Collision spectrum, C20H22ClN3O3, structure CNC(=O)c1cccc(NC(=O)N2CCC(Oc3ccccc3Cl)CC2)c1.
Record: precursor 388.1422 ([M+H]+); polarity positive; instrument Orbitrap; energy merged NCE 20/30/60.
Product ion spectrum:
|mass|abundance|
|:-:|:-:|
|260.1397|15.8|
|218.0928|14.3|
|212.0839|39.2|
|177.0661|11.2|
|146.0236|40.1|
|84.0806|100.0|
|56.0493|24.5|
|55.0541|11.3|
